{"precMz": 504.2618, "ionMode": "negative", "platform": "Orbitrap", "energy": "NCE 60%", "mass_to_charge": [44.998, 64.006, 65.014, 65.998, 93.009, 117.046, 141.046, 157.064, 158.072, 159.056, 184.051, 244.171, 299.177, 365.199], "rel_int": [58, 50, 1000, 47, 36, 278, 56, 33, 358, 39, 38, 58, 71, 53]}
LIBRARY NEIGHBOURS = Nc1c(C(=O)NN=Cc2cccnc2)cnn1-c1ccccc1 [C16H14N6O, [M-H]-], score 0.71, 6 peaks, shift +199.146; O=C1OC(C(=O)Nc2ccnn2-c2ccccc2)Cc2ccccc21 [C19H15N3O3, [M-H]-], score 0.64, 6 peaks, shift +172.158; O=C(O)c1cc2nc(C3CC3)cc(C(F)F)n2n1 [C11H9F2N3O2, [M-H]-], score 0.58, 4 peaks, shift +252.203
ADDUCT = [M+HCOO]-
NEUTRAL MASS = 459.2634
CANDIDATE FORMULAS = C27H33N5O2 (+0.4 ppm), C21H40F3NO4S (+1.3 ppm), C15H37N7O9 (-3.7 ppm), C21H35F2N5O4 (-4.6 ppm); 46 CHNOPSFCl formulas within 5 ppm
FORMULA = C27H33N5O2
CLASS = Pyrazoles
SMILES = C1CCC(CCCNC(=O)c2ccc(CNC(=O)c3cnn(-c4ccccc4)c3N)cc2)CC1
